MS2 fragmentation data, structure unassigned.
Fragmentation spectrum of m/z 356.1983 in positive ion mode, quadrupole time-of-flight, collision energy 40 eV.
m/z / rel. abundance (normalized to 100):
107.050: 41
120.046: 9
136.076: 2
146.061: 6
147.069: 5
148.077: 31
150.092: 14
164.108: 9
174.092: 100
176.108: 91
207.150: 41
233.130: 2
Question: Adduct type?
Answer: [M+H]+
Question: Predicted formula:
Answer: C20H25N3O3
Question: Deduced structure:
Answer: CCN1CC(CN(C)C(=O)NCc2ccc(O)cc2)Oc2ccccc21
